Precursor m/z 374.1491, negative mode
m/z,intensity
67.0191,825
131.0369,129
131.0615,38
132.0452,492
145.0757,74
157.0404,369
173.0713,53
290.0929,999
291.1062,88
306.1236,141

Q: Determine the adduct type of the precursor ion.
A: [M-H]-
Q: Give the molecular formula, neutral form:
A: C22H21N3O3
Q: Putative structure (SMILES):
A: Cc1ccc(C(=O)Nc2cccc3c2CCN3C)cc1NC(=O)c1ccco1
Q: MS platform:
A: Bruker timsTOF Pro 2
Q: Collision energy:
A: 60 eV
Q: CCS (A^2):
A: 197.5
